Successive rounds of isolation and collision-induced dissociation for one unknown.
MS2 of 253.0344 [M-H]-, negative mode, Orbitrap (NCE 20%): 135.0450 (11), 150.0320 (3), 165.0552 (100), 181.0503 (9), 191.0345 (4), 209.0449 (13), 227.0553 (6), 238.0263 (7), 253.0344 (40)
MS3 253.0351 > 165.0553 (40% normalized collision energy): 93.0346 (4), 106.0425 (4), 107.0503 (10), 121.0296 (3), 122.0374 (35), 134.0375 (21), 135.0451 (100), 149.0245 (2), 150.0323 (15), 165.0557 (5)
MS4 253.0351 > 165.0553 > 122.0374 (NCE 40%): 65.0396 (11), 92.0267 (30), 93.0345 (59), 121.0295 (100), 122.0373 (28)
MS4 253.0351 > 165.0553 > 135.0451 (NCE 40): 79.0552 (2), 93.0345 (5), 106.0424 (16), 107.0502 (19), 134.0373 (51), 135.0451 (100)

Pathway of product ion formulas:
C11H9O7- -(C2O4)-> C9H9O3- -(C2H3O)-> C7H6O2-
C11H9O7- -(C2O4)-> C9H9O3- -(CH2O)-> C8H7O2-
formula: C11H10O7
np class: Polyketides / Cyclic polyketides
smiles: COc1c(C)c(O)c(C(=O)O)c2c1C(=O)OC2O
name: (+/-)-strobide B
reported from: Coccomyces strobi
